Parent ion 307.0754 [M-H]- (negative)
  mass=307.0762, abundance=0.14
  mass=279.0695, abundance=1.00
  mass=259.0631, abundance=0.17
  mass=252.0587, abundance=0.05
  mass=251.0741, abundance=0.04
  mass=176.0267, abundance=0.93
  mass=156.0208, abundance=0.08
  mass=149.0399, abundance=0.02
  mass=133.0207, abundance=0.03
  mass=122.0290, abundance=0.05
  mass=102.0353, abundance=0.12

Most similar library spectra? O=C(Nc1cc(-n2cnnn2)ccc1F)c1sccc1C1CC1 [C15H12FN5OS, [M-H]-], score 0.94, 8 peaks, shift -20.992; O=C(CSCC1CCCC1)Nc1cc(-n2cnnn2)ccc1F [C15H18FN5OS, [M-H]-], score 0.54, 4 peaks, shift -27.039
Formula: C15H9FN6O
What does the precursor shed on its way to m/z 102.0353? C8H4FN5O
Any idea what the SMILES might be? N#Cc1ccc(C(=O)Nc2cc(-n3cnnn3)ccc2F)cc1
Name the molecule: 4-cyano-N-[2-fluoro-5-(1H-1,2,3,4-tetrazol-1-yl)phenyl]benzamide
Which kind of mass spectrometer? Bruker timsTOF Pro 2
CE: 20 eV
CCS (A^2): 169.1
